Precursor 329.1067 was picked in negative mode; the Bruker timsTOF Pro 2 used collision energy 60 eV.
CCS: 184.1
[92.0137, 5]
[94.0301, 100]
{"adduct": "[M-H]-", "candidate_formulas": "C18H19ClN2O2 (+1.4 ppm), C15H23Cl2F3 (+3.3 ppm), C15H19FO7 (+7.6 ppm), C12H24Cl2N2O4 (+8.1 ppm); 65 CHNOPSFCl formulas within 10 ppm", "formula": "C18H19ClN2O2", "fragments": "94.0301 C5H4NO-, 92.0137 C5H2NO-", "smiles": "O=C(NC(c1cccc(Cl)c1)C1CCCC1)c1cccc(=O)[nH]1"}
